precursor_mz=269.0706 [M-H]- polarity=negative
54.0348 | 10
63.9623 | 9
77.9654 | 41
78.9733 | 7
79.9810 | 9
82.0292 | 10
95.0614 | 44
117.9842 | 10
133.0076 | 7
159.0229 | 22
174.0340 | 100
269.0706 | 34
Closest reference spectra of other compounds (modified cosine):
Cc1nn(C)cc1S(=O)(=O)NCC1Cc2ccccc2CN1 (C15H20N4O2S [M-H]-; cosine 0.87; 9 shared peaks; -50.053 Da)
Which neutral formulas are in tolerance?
C8H16FN2O5P (-0.8 ppm), C8H16F2N4S2 (-2.1 ppm), C10H14N4O3S (-2.9 ppm), C11H15N2O4P (+3.5 ppm), C8H8F2N8O (-3.8 ppm); 15 CHNOPSFCl formulas within 5 ppm
Suggest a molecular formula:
C10H14N4O3S
Annotated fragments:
174.0340 C5H8N3O2S-; 95.0614 C5H7N2-; 77.9654 NO2S-
Functional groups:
sulfonamide; pyrazole
Molecular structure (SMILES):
Cc1nn(C)cc1S(=O)(=O)NCc1ocnc1C
MS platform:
Orbitrap ID-X, MSn scans merged into one pseudo-MS2
Which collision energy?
merged NCE 20/30/40/60
